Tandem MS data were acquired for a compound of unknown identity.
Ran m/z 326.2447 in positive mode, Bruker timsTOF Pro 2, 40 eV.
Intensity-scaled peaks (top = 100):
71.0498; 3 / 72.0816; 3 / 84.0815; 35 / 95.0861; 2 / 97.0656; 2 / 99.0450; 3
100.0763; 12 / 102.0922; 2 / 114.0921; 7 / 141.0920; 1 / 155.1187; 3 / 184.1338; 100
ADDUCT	[M+H]+
NEUTRAL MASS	325.2365
FORMULA	C17H31N3O3
RDBE	4
GROUPS	amide; tertiary amine; piperazine; morpholine
SMILES	CC1CN(CCC(=O)N2CCN(C)CC2)CC2(CCCOC2)O1
